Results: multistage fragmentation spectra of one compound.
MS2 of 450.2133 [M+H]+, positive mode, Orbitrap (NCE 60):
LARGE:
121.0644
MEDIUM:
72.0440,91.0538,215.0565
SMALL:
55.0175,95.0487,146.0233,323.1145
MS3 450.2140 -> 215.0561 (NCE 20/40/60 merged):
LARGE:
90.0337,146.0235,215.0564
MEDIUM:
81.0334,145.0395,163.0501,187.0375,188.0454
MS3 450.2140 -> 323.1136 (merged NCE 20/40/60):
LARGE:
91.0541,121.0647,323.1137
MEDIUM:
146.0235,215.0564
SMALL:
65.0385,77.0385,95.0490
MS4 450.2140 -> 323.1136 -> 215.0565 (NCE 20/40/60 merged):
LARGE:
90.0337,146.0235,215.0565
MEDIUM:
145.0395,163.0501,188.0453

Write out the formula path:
C24H28N5O4+ -(C14H21NO2)-> C10H7N4O2+
C24H28N5O4+ -(C7H13NO)-> C17H15N4O3+ -(C7H8O)-> C10H7N4O2+
Molecular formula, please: C24H27N5O4. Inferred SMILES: O=C(CCn1c(=O)c2ccccc2n2c(=O)n(Cc3cccc(OC)c3)nc12)NC(C)CC.
